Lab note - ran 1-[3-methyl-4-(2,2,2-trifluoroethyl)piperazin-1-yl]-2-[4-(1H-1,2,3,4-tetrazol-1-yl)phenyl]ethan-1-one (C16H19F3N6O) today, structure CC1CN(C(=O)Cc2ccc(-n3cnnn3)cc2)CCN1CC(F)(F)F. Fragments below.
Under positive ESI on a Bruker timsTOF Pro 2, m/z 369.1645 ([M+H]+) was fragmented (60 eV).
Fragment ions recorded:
Product m/z	norm. int.
77.039	9
104.050	15
106.047	11
126.053	14
131.061	100
